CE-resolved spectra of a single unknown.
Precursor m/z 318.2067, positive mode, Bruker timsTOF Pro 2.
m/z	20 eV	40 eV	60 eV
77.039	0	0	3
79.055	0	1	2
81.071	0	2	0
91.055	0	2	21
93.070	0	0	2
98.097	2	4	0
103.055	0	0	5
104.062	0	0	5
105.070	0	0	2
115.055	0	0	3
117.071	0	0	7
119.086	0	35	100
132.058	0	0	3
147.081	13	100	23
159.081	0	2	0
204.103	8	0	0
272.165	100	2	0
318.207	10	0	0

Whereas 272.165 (C17H22NO2+) is the most intense fragment under gentle conditions, 119.086 (C9H11+) prevails under harsh ones.
Q: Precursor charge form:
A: [M+H]+
Q: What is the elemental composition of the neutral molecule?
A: C19H27NO3
Q: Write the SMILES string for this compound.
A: c12cc(C)c(C)cc1C(C(=O)N1CCC(C)(OCC)CC1)CO2
Q: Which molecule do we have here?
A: 1-(5,6-dimethyl-2,3-dihydro-1-benzofuran-3-carbonyl)-4-ethoxy-4-methylpiperidine
